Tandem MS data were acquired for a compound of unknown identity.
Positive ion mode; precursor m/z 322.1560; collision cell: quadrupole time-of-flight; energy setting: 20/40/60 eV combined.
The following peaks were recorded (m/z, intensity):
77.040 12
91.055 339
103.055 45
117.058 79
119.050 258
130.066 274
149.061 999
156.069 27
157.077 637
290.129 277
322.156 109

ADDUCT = [M+H]+
FORMULA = C19H19N3O2
SMILES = COCc1ccccc1C(=O)NCc1ccccc1-n1cccn1
